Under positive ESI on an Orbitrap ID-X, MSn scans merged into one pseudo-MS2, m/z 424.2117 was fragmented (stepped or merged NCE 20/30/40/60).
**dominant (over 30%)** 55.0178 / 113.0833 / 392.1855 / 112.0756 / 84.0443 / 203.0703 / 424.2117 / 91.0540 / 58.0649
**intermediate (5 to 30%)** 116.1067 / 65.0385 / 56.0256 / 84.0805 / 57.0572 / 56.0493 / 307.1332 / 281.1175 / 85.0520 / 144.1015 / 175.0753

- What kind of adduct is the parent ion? [M+H]+
- Identify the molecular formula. C25H29NO5
- Molecular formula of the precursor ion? C25H30NO5+
- Major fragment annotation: 392.1855 C24H26NO4+; 203.0703 C12H11O3+; 113.0833 C6H11NO+; 112.0756 C6H10NO+; 91.0540 C7H7+; 84.0443 C4H6NO+; 58.0649 C3H8N+; 55.0178 C3H3O+
- Determine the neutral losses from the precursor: CH4O (methanol) to 392.1855
- Characteristic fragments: 91.0540 = benzyl/tropylium
- Unsaturation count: 12
- Candidate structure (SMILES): CC(Oc1cc(C)cc2oc(=O)c(Cc3ccccc3)c(C)c12)C(=O)NCCCOC
